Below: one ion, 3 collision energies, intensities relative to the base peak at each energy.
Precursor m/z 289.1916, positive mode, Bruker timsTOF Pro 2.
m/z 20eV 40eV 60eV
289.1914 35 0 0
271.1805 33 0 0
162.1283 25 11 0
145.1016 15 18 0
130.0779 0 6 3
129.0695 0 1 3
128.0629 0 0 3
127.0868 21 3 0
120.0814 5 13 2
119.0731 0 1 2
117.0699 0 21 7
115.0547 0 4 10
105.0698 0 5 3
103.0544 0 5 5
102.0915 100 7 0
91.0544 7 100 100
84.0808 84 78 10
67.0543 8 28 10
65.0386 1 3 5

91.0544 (C7H7+) becomes the base peak at high energy, while 102.0915 (C5H12NO+) holds that role at low energy.
{"adduct": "[M+H]+", "fragments": "271.1805 C17H23N2O+, 162.1283 C11H16N+, 145.1016 C11H13+, 127.0868 C6H11N2O+, 120.0814 C8H10N+, 117.0699 C9H9+, 102.0915 C5H12NO+, 91.0544 C7H7+", "formula": "C17H24N2O2", "name": "1-(1-cyclopropyl-2-phenylethyl)-3-[(1-hydroxycyclobutyl)methyl]urea", "smiles": "C(NC(=O)NC(Cc1ccccc1)C1CC1)C1(O)CCC1"}
